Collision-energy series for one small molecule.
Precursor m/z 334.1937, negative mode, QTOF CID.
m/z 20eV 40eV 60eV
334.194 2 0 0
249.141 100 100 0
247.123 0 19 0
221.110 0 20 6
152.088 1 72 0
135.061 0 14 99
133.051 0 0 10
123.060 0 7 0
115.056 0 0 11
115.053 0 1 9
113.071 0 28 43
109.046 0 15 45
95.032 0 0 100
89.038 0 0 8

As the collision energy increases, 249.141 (C14H18FN2O-) gives way to 95.032 (C6H4F-) as the dominant ion.
adduct	[M-H]-
formula	C18H26FN3O2
smiles	CC(C)NC(=O)N1CCCC1C(=O)NCCCc1cccc(F)c1
